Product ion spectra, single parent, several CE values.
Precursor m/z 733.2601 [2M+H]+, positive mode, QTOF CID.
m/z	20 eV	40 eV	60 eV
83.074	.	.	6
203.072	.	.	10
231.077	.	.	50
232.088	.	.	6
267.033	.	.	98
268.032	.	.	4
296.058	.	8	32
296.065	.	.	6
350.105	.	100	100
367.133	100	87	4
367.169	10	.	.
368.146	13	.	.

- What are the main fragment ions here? 267.033 C12H11O5S+
- What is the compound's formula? C17H22N2O5S
- Report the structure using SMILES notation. CCOC(=O)c1oc2ccc(S(=O)(=O)N3CCCC(N)C3)cc2c1C
- So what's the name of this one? ethyl 5-[(3-aminopiperidin-1-yl)sulfonyl]-3-methyl-1-benzofuran-2-carboxylate
